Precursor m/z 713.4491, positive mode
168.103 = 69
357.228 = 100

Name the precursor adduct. [2M+H]+
What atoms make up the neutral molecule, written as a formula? C20H28N4O2
Major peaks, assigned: 357.228 C20H29N4O2+, 168.103 C9H14NO2+
Groups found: amide; lactam; benzene ring; imidazole
Structure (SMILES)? CC(CC(=O)Nc1ccc2[nH]c(C(C)(C)C)nc2c1)N1CCCCC1=O
MS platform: Bruker timsTOF Pro 2
CE: 40 eV
Collision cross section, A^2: 263.8
